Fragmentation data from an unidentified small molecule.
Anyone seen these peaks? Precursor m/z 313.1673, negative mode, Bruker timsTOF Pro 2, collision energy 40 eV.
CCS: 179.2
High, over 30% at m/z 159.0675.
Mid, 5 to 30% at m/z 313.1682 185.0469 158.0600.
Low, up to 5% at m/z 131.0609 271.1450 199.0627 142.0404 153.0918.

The [M-H]- assignment implies a neutral mass of 313.1673 + 1.0073 = 314.1746 Da.
Accurate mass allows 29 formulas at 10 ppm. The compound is C17H22N4O2 (+1.0 ppm, 9 rings plus double bonds).
Assign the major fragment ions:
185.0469 C9H5N4O-, loss of C8H16O
159.0675 C8H7N4-, loss of C9H14O2
158.0600 C10H8NO-, loss of C7H13N3O
Substructure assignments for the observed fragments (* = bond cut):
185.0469 *C(=O)Nc1cccc(-c2nnc[nH]2)c1
159.0675 *Nc1cccc(-c2nnc[nH]2)c1
Pretty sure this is CCC1CC(CC(=O)Nc2cccc(-c3nnc[nH]3)c2)CCO1 - formula checks out as C17H22N4O2.
